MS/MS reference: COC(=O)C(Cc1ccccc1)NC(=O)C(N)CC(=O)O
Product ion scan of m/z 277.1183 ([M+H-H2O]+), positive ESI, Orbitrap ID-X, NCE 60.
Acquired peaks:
[44.0495:91 [C2H6N+] 70.0288:201 [C3H4NO+] 91.0544:999 [C7H7+] 103.0545:419 [C8H7+] 120.0812:244 [C8H10N+] 121.0651:233 [C8H9O+] 129.0700:78 154.0654:108 182.0613:90]
